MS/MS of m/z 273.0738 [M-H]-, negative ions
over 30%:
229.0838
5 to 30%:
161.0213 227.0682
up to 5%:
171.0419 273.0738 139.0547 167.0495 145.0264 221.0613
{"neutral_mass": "274.0817", "formula": "C13H13F3O3", "groups": "carboxylic acid, benzene ring, trifluoromethyl", "smiles": "O=C(O)C1(c2cccc(C(F)(F)F)c2)CCOCC1", "name": "4-[3-(trifluoromethyl)phenyl]oxane-4-carboxylic acid", "instrument": "Orbitrap ID-X", "collision_energy": "NCE 15/20/60 merged"}
